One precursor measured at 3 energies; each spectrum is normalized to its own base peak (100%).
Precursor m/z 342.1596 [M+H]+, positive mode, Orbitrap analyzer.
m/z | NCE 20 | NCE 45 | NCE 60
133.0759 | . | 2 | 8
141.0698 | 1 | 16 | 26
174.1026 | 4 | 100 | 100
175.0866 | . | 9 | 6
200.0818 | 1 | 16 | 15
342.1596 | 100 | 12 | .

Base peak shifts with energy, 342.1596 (C22H20N3O+) first, then 174.1026 (C10H12N3+) at the top of the ramp.
1. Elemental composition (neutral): C22H19N3O
2. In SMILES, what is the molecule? Cc1nc2ccc(NC(=O)Cc3cccc4ccccc34)cc2nc1C
